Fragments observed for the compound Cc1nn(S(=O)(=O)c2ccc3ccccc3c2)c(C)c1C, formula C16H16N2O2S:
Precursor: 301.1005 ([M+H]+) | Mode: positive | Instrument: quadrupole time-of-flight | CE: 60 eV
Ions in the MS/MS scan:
77.039 108 C6H5+
101.039 42
109.076 23 C6H9N2+
126.047 69 C10H6+
127.055 999 C10H7+
Collision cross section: 166.6
